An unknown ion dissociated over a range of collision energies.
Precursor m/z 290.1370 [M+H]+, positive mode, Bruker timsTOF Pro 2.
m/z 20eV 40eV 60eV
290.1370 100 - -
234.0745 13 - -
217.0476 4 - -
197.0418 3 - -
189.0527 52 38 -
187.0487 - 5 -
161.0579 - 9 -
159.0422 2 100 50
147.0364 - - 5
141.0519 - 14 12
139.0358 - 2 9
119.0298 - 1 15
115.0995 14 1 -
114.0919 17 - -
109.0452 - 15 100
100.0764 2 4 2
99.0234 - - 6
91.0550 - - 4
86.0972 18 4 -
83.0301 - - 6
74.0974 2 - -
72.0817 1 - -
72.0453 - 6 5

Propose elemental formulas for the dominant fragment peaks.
234.0745 C10H11F3NO2+, 189.0527 C9H8F3O+, 159.0422 C8H6F3+, 115.0995 C6H13NO+, 114.0919 C6H12NO+, 86.0972 C5H12N+
Give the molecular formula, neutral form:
C14H18F3NO2
Structure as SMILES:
FC(F)(F)c1ccc(OCC(=O)NCC(C)C)c(C)c1
